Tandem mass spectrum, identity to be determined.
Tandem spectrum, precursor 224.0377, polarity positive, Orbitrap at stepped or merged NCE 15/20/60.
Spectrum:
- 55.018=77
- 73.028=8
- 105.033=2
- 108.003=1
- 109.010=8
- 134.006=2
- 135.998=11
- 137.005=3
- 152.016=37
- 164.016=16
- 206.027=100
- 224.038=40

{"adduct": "[M+H]+", "neutral_mass": "223.0303", "fragments": "206.027 C10H8NO2S+; 152.016 C7H6NOS+; 55.018 C3H3O+", "neutral_losses": "H2O (water) to 206.027", "formula": "C10H9NO3S", "rdbe": "7", "groups": "carboxylic acid, benzene ring", "smiles": "O=C(O)CCn1sc2ccccc2c1=O"}
